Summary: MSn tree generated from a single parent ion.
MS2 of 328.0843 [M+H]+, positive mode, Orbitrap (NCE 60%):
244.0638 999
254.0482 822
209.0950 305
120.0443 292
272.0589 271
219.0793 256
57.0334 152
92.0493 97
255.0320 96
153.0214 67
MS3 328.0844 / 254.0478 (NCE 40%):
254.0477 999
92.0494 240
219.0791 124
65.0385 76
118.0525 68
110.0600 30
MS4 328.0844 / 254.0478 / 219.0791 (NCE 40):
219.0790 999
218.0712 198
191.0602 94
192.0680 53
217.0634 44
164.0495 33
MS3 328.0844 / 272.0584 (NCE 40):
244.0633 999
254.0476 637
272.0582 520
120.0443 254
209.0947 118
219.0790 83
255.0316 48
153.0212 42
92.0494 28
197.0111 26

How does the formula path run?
C17H15ClN3O2+, minus C3H6O2 gives C14H9ClN3+, minus Cl gives C14H9N3+
C17H15ClN3O2+, minus C3H4O gives C14H11ClN3O+
1. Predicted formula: C17H14ClN3O2
2. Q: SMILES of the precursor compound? CCC(=O)Nc1ccccc1-c1nc2cc(Cl)ccc2[nH]c1=O
